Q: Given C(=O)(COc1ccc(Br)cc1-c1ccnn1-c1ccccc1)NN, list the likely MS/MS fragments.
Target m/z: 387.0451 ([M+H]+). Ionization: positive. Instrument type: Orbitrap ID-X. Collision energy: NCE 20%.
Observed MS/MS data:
<peaks>
mass: 73.039, rel: 23, id: C2H5N2O+
mass: 248.094, rel: 31, id: C16H12N2O+
mass: 314.005, rel: 107, id: C15H11BrN2O+
mass: 315.013, rel: 179, id: C15H12BrN2O+
mass: 327.013, rel: 47, id: C16H12BrN2O+
mass: 370.018, rel: 63, id: C17H13BrN3O2+
mass: 387.045, rel: 999, id: C17H16BrN4O2+
</peaks>
